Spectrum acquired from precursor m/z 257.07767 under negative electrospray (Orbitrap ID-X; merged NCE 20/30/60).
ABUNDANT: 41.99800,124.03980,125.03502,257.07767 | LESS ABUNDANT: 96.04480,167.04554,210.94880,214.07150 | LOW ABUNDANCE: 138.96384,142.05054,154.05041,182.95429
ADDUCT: [M-H]-
FORMULA: C10H14N2O6
CLASS: Pyrimidine nucleosides
NP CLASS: Carbohydrates; Nucleosides
GROUPS: alcohol, pyrimidine
SMILES: Cc1cn(C2OC(CO)C(O)C2O)c(=O)[nH]c1=O
NAME: 5-Methyluridine
REPORTED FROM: Ctenodiscus crispatus
